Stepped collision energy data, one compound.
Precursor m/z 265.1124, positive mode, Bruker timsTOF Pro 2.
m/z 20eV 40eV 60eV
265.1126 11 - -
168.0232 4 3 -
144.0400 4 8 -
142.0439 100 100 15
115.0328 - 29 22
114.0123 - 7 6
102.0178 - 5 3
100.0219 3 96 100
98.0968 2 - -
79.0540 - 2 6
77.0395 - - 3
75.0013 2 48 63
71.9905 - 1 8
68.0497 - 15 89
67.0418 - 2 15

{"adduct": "[M+H]+", "fragments": "142.0439 C5H8N3S+, 68.0497 C4H6N+, 67.0418 C4H5N+", "formula": "C12H16N4OS", "smiles": "C=C1CC(CNC(=O)Nc2nc(C3CC3)ns2)C1"}
